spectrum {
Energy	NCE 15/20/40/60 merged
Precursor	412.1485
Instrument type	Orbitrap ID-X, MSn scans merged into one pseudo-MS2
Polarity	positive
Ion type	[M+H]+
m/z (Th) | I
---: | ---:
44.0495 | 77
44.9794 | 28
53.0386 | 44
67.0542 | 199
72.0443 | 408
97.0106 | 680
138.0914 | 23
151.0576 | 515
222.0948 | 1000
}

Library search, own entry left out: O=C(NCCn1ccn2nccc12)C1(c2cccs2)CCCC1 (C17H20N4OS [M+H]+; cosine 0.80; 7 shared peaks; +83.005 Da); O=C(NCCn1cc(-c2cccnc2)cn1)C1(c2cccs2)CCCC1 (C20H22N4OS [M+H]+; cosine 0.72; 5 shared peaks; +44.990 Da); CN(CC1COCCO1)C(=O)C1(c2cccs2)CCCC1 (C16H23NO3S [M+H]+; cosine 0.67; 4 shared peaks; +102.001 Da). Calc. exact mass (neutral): 411.1417. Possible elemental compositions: C22H22FN3O2S (-1.1 ppm), C16H30ClN3O3S2 (-1.2 ppm), C13H28ClF2N3O5S (+1.5 ppm), C14H29ClF3N3OS2 (+4.8 ppm); 74 CHNOPSFCl formulas within 5 ppm. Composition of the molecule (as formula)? C22H22FN3O2S. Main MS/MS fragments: 222.0948 C12H16NOS+, 151.0576 C9H11S+, 97.0106 C5H5S+, 72.0443 C3H6NO+, 67.0542 C5H7+. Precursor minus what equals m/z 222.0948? C10H7FN2O. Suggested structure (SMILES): O=C(NCCOc1ccc(-c2ccc(F)cc2)nn1)C1(c2cccs2)CCCC1.
